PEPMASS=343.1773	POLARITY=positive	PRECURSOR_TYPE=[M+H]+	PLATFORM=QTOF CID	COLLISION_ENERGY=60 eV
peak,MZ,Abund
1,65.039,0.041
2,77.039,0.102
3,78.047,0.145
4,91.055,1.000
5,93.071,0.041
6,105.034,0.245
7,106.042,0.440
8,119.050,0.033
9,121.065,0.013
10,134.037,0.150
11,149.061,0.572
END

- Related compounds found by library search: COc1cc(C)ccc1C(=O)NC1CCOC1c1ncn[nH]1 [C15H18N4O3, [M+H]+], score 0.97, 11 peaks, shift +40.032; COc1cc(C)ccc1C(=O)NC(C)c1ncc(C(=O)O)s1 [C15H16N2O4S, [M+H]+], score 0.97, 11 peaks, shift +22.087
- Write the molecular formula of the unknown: C18H22N4O3
- Major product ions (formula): 149.061 C9H9O2+, 105.034 C7H5O+, 91.055 C7H7+
- Informative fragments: 105.034 = benzoyl, 77.039 = phenyl
- Please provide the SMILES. c1(C(=O)N2CCN(c3nccc(OC)n3)CC2)cc(C)ccc1OC
